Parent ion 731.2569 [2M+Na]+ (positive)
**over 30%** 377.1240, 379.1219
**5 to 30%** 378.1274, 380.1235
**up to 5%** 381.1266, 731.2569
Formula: C17H23ClN2O4
Instrument: Bruker timsTOF Pro 2
Collision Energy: 20 eV
Ccs: 273.6
